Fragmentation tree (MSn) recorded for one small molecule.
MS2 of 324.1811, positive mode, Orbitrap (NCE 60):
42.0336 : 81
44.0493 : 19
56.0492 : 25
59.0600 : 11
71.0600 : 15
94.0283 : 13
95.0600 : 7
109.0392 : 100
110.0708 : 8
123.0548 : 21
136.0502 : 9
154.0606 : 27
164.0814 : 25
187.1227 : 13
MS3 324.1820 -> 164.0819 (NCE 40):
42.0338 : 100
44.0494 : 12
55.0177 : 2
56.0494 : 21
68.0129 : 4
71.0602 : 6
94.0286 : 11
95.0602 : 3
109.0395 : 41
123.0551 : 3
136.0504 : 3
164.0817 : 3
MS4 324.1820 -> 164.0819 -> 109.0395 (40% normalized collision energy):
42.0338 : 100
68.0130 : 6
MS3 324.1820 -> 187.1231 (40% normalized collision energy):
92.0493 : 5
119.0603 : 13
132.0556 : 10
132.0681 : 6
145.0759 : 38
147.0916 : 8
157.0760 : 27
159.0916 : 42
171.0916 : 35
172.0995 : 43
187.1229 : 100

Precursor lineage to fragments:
C18H22N5O+ -(C10H12N2)-> C8H10N3O+ -(C3H5N)-> C5H5N2O+
C18H22N5O+ -(C6H7N3O)-> C12H15N2+
{"adduct": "[M+H]+", "formula": "C18H21N5O", "smiles": "CC(C)c1nc2ccccc2n1C1CN(c2cc(=O)n(C)cn2)C1"}
